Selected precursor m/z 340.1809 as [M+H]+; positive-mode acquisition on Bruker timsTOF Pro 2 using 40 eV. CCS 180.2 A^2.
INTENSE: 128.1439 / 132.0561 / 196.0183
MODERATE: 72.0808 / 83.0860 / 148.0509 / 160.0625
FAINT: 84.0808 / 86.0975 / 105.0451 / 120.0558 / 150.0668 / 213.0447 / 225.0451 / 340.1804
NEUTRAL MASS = 339.1729
PRECURSOR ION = C15H26N5O2S+
FRAGMENTS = 132.0561 C7H6N3+; 128.1439 C8H18N+; 120.0558 C6H6N3+; 83.0860 C6H11+; 72.0808 C4H10N+
FORMULA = C15H25N5O2S
RDBE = 6
GROUPS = tertiary amine, sulfonamide, pyridine, pyrazole
SMILES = CC(C)CC(CN(C)C)NS(=O)(=O)c1cnc2c(cnn2C)c1
